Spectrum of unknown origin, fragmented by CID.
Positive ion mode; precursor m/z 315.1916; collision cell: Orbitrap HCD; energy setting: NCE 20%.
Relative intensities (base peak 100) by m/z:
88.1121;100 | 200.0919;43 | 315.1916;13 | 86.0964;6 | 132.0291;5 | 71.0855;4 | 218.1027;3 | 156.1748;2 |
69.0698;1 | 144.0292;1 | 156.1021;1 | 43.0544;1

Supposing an [M+H]+ ion, M works out to 315.1916 - 1.0073 = 314.1843 Da.
Got 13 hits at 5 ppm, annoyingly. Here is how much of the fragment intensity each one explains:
C11H22F4N6 +0.4 ppm, 70%
C15H26N2O5 +0.5 ppm, 100%
C13H28F2N2O2S +1.2 ppm, 99%
C16H30N2S2 -2.3 ppm, 70%
C16H22N6O -3.8 ppm, 68%
C15H26N2O5 explains the most fragment signal, so it is taken as the formula (+0.5 ppm, 4 rings plus double bonds).
Key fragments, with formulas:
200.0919 C9H14NO4+, loss of C6H13NO
132.0291 C4H6NO4+, loss of C11H21NO
88.1121 C5H14N+, loss of C10H13NO5
86.0964 C5H12N+, loss of C10H15NO5; leucine/isoleucine immonium
71.0855 C5H11+, loss of C10H16N2O5
Bond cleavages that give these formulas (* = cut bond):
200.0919 *C(CC(C)C)NC(=O)C1OC1C(=O)O
132.0291 *NC(=O)C1OC1C(=O)O
88.1121 *NCCC(C)C
86.0964 *NCCC(C)C
Confirmed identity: e-64c, C15H26N2O5, CC(C)CC(NC(=O)C1OC1C(=O)O)C(=O)NCCC(C)C
